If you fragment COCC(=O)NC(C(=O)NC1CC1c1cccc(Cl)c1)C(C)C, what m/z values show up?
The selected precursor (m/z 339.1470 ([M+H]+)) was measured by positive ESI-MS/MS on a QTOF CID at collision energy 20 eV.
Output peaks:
144.102   100 [C7H14NO2+], 172.098   15 [C8H14NO3+], 168.058   5 [C9H11ClN+]
151.033   4, 84.081   3 [C5H10N+]
Collision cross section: 182.2
